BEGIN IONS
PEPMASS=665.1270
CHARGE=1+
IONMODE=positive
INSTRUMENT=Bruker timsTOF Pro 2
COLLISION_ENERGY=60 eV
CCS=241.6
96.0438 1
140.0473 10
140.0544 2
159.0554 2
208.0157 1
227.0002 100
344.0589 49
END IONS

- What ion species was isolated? [2M+Na]+
- Deduce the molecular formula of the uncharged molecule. C16H11N5OS
- Report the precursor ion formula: C32H22N10NaO2S2+
- Molecular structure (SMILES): Cc1ccc(-c2nnc(Sc3ccc4nccnc4n3)o2)cc1
